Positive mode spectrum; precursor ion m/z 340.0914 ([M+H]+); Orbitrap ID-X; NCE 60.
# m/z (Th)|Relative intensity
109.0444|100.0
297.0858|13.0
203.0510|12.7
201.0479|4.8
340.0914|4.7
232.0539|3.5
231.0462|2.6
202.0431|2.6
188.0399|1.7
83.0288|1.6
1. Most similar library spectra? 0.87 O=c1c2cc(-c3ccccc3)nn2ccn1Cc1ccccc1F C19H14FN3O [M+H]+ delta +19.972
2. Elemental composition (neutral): C18H14FN3OS
3. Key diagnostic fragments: 109.0444 = fluorobenzyl
4. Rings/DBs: 13
5. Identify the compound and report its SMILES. c1cc(Cn2cnc3c(sc4nc(C)cc(C)c43)c2=O)ccc1F
